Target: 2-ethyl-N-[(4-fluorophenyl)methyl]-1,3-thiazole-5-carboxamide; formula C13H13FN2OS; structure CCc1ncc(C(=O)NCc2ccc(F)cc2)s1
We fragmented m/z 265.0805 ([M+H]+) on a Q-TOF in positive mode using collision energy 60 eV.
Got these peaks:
Masse 114.038 Int. 12
Masse 109.046 Int. 30 C7H6F+
Masse 99.014 Int. 100
Masse 86.007 Int. 9
Masse 83.030 Int. 12
